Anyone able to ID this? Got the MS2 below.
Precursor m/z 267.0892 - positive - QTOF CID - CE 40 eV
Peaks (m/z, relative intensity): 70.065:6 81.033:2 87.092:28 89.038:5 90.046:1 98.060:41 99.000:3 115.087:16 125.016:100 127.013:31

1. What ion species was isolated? [M+H]+
2. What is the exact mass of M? 266.0822
3. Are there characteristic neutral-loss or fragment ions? 125.016 = chlorobenzyl; 70.065 = pyrrolinium (proline/pyrrolidine immonium)
4. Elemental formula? C13H15ClN2O2
5. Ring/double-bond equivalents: 7
6. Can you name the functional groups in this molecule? amide; lactam; benzene ring; aryl chloride
7. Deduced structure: CC1(NC(=O)Cc2cccc(Cl)c2)CCNC1=O
